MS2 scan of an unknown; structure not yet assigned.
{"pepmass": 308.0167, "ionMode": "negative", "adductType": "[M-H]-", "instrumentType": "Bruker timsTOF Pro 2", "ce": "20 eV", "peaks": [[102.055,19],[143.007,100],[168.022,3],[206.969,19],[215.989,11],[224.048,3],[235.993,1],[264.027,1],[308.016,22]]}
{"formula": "C11H13ClFNO4S", "groups": "carboxylic acid; sulfonamide; benzene ring; aryl fluoride; aryl chloride", "smiles": "CC(C(=O)O)N(C)S(=O)(=O)Cc1c(F)cccc1Cl"}
